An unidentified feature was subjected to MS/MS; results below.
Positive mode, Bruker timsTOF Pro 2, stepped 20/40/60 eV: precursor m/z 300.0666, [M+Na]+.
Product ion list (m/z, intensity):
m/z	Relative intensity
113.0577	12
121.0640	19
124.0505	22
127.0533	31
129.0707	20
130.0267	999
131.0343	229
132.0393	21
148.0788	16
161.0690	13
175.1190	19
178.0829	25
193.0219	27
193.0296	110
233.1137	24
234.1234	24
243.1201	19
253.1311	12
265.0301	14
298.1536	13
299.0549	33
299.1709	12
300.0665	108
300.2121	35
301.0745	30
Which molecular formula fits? C14H15NO3S. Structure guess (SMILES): c1(S(=O)(=O)Nc2ccccc2O)ccc(C)cc1C.
